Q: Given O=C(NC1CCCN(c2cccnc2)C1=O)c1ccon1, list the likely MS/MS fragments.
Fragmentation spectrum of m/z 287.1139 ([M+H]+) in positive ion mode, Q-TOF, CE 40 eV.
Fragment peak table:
S, over 30%:
147.0923 [C9H11N2+] 175.0874 [C10H11N2O+] 218.0935 [C11H12N3O2+]
M, 5 to 30%:
95.0608 [C5H7N2+] 96.0451 [C5H6NO+] 105.0453 [C6H5N2+] 107.0611 [C6H7N2+] 119.0615 [C7H7N2+] 120.0695 [C7H8N2+] 121.0401 [C6H5N2O+] 121.0780 [C7H9N2+] 132.0688 [C8H8N2+] 162.1033 [C9H12N3+] 163.0849 190.0983 [C10H12N3O+]
W, up to 5%:
79.0418 [C5H5N+]
CCS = 167.6
